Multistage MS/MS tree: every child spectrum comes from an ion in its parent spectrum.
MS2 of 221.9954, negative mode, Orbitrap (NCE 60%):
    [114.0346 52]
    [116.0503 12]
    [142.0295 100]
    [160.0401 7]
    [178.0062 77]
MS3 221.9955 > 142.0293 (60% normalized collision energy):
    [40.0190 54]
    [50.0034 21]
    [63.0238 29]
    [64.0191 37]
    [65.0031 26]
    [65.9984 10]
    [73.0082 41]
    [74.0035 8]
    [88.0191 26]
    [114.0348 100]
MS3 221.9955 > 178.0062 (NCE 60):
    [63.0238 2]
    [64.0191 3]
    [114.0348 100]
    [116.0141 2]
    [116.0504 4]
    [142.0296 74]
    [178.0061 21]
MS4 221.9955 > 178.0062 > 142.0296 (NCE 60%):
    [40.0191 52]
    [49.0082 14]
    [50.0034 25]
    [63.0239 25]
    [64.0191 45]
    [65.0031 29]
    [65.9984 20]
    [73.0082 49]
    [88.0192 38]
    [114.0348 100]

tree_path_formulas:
C10H5ClNO3- -(CHClO2)-> C9H4NO-
C10H5ClNO3- -(CO2)-> C9H5ClNO- -(ClH)-> C9H4NO-
State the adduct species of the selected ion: [M-H]-
Neutral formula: C10H6ClNO3
Molecular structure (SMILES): O=C(O)c1c[nH]c2ccc(Cl)cc2c1=O
